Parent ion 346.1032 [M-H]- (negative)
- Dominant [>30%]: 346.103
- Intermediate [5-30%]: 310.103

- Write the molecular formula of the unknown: C17H18FN3O2S
- What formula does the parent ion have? C17H17FN3O2S-
- Which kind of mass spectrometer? Orbitrap ID-X
- CE: 20% (normalized)
